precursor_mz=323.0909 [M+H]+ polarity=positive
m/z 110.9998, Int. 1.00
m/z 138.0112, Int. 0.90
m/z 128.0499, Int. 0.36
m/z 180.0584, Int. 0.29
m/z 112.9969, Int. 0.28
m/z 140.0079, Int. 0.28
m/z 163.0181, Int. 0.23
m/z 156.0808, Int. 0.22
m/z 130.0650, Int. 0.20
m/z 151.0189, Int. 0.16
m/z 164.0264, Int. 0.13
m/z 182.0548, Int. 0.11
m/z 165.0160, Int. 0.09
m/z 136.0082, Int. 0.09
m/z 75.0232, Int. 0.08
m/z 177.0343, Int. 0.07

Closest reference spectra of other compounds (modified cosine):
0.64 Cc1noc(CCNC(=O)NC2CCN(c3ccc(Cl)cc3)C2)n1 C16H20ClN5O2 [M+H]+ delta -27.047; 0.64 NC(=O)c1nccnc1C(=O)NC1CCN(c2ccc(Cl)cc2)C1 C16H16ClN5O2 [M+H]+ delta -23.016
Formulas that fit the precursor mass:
C14H15ClN4O3 (+1.1 ppm), C9H15FN6O4S (-7.2 ppm), C7H11F5N6O3 (+7.3 ppm), C13H16F2O7 (-8.6 ppm); 84 CHNOPSFCl formulas within 10 ppm
What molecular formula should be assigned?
C14H15ClN4O3
Assign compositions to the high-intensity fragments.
110.9998 C6H4Cl+, 75.0232 C6H3+
Please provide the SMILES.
CCCc1c(C(=O)NCC(=O)O)nnn1-c1cccc(Cl)c1
Instrument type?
Bruker timsTOF Pro 2
Energy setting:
60 eV
Collision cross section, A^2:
174.2
